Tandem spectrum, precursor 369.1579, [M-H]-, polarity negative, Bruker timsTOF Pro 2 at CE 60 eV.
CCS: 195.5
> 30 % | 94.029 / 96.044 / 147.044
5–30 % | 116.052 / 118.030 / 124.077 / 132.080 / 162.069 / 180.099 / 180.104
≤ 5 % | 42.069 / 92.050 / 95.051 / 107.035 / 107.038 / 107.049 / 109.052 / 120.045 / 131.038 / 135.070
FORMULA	C19H22N4O4
SMILES	Cn1nc(-c2ccco2)cc1NC(=O)N(Cc1ccco1)CC1CCCO1
